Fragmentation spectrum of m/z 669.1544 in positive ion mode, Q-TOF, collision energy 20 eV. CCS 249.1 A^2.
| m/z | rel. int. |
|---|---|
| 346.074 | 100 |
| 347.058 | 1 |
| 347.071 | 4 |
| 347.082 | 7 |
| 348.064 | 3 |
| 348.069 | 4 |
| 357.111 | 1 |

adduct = [2M+Na]+
neutral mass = 323.0827
formula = C15H17NO5S
